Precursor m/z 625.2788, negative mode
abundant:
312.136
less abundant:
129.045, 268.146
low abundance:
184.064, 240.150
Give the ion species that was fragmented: [2M-H]-
Which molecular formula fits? C17H19N3O3
Product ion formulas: 312.136 C17H18N3O3-; 268.146 C16H18N3O-; 129.045 C8H5N2-
What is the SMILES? O=C(O)CCC1CCCN(C(=O)c2ccc3nccnc3c2)C1
Which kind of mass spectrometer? Bruker timsTOF Pro 2
Energy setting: 20/40/60 eV combined
Collision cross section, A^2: 239.5
